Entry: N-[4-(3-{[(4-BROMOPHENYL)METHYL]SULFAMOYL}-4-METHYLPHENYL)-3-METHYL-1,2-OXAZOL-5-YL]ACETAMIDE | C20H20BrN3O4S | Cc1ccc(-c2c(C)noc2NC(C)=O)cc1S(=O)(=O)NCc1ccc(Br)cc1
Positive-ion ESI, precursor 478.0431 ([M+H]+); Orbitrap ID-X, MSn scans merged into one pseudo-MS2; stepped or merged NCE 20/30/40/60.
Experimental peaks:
89.0385	51	C7H5+
90.0463	51	C7H6+
143.0728	12	C10H9N+
144.0806	17	C10H10N+
145.0883	11	C10H11N+
162.0912	10
168.9647	100	C7H6Br+
171.0678	13
172.0757	12	C11H10NO+
188.0943	13	C11H12N2O+
189.1021	10	C11H13N2O+
436.0320	21	C18H19BrN3O3S+
